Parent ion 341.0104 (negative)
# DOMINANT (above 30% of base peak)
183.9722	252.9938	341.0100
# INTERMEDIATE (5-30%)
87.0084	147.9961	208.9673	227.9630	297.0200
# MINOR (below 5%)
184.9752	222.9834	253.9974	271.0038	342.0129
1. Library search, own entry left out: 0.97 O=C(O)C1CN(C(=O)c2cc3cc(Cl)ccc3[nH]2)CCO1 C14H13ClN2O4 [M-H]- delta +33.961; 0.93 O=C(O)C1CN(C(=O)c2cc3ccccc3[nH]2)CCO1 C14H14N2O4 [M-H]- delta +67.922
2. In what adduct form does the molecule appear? [M-H]-
3. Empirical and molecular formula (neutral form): C14H12Cl2N2O4
4. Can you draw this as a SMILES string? O=C(O)C1CN(C(=O)c2[nH]c3ccc(Cl)cc3c2Cl)CCO1
5. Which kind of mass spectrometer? Bruker timsTOF Pro 2
6. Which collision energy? 20/40/60 eV combined
7. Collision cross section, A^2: 172.4
